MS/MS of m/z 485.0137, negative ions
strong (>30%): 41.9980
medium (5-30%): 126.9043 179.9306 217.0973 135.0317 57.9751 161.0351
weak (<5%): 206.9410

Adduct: [M-H]-
Chemical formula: C17H19IN4O3S
For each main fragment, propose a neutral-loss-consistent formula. 206.9410 C4H4IN2-; 126.9043 I-; 57.9751 CNS-; 41.9980 CNO-
Key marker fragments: 126.9043 = iodide, 41.9980 = cyanate
Elucidated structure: CCCCOC(=O)c1ccc(NC(=S)NC(=O)c2c(I)cnn2C)cc1
Which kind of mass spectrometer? Orbitrap ID-X
Energy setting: NCE 60%
